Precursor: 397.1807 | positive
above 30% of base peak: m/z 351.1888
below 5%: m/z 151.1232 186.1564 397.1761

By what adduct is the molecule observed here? [M+H]+. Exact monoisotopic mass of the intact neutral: 396.1719. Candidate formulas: C15H28N2O10 (-2.5 ppm), C19H28N2O5S (+3.9 ppm), C19H31F3OS2 (-8.6 ppm); 108 CHNOPSFCl formulas within 10 ppm. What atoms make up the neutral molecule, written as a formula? C19H28N2O5S. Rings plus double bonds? 7. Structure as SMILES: CCN(CC)S(=O)(=O)c1ccc(CCC(=O)N2CCC(C)(C(=O)O)C2)cc1. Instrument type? Bruker timsTOF Pro 2. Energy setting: 20 eV. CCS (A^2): 211.9.
